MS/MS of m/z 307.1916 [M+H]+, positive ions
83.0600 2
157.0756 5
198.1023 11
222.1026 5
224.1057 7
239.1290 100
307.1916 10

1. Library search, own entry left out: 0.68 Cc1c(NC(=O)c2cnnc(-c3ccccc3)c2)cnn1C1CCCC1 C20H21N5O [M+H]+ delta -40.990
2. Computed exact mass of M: 306.1844
3. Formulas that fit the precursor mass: C11H23F5N4 (+0.1 ppm), C19H22N4 (-0.4 ppm), C18H26O4 (+4.0 ppm), C16H23FN4O (-4.1 ppm); 9 CHNOPSFCl formulas within 5 ppm
4. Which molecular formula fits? C19H22N4
5. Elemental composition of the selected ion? C19H23N4+
6. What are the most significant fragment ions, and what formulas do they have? 239.1290 C14H15N4+, 224.1057 C13H12N4+, 222.1026 C14H12N3+, 198.1023 C12H12N3+
7. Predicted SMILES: Cc1cc(NC2CCCC2)n2nc(C)c(-c3ccccc3)c2n1
8. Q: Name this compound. N-cyclopentyl-2,5-dimethyl-3-phenylpyrazolo[1,5-a]pyrimidin-7-amine
9. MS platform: Orbitrap ID-X
10. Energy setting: NCE 45
